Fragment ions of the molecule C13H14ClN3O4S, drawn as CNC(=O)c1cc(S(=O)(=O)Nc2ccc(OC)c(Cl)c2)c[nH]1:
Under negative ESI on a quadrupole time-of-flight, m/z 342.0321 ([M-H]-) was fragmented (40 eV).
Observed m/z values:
strong (>30%): 122.0489 123.0563
medium (5-30%): 138.0436 186.0109 66.0357
weak (<5%): 220.9537
